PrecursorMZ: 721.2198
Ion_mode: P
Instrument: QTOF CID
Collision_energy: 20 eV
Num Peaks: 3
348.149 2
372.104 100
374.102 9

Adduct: [2M+Na]+
Formula: C18H20FNO3S
